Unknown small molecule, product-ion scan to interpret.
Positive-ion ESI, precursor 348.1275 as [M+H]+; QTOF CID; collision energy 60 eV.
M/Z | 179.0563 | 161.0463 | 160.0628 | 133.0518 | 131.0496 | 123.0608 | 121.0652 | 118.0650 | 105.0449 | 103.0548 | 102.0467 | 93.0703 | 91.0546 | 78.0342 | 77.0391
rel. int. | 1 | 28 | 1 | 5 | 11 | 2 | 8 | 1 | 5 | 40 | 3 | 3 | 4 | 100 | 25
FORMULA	C16H15F2N5O2
SMILES	Cn1nnc2c(C(=O)NCCc3ccccc3OC(F)F)ccnc21
